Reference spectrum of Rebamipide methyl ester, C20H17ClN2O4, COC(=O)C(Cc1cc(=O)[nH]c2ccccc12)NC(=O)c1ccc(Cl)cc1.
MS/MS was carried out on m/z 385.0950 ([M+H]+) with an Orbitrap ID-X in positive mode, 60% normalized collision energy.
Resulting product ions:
# > 30 %
138.9946 [C7H4ClO+], 170.0602 [C11H8NO+], 230.0817 [C13H12NO3+]
# 5–30 %
129.0102, 139.0058, 198.0552 [C12H8NO2+]
# ≤ 5 %
156.0809 [C11H10N+], 180.0447 [C12H6NO+], 212.0713 [C13H10NO2+]
